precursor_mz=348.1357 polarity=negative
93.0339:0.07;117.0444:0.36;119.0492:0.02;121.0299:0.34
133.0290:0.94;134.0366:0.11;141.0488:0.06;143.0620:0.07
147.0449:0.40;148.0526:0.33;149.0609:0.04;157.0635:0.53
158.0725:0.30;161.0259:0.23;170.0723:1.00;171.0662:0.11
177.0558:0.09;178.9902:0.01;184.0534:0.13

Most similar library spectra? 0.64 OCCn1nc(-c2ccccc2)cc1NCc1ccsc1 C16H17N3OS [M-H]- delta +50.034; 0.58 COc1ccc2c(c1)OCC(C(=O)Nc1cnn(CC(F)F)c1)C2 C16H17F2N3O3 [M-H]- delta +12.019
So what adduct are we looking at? [M-H]-
What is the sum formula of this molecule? C20H19N3O3
What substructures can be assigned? amide; methoxy; benzene ring; imidazole
Resolved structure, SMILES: COc1ccc2c(c1)OCC(C(=O)Nc1ccc(-c3c[nH]cn3)cc1)C2
Which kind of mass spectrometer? Bruker timsTOF Pro 2
CE: 60 eV
CCS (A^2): 219.1
